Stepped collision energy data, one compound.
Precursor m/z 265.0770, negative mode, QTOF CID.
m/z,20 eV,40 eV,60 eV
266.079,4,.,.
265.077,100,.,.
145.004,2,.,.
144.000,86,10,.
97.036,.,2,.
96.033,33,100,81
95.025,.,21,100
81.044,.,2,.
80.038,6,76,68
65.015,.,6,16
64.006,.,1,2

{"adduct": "[M-H]-", "fragments": "144.000 C4H4N2O2S-; 80.038 C4H4N2-; 65.015 C3HN2-", "formula": "C11H14N4O2S", "smiles": "Cc1cccc(N(C)S(=O)(=O)c2cnc(C)[nH]2)n1", "name": "N,2-dimethyl-N-(6-methylpyridin-2-yl)-1H-imidazole-5-sulfonamide"}
